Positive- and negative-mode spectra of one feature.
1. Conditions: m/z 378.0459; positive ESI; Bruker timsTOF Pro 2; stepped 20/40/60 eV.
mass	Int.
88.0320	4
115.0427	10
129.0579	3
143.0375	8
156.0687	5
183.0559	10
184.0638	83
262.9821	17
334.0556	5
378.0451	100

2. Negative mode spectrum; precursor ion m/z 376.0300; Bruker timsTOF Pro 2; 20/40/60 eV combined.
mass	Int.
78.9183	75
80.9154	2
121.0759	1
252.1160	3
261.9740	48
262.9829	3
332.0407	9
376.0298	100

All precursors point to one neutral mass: 377.0386 from 378.0459 as [M+H]+; 377.0373 from 376.0300 as [M-H]-.
Which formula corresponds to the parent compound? C16H16BrN3O3
What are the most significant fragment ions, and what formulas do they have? from the [M+H]+ precursor, 334.0556 C15H17BrN3O+; 262.9821 C11H8BrN2O+; 184.0638 C11H8N2O+; 183.0559 C11H7N2O+; 156.0687 C10H8N2+
Enter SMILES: Cc1cc(C(=O)N2CCCC2C(=O)O)nn1-c1ccc(Br)cc1
